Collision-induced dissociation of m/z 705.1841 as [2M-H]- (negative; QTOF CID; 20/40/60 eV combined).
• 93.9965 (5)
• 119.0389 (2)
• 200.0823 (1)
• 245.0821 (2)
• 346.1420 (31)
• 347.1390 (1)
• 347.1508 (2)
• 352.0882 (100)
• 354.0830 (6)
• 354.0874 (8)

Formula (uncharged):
C16H20ClN3O2S
Ion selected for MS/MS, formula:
C32H39Cl2N6O4S2-
MS2 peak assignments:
93.9965 CH4NO2S-
Proposed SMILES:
CS(=O)(=O)NCC1CCCN(c2ccnc3ccc(Cl)cc23)C1
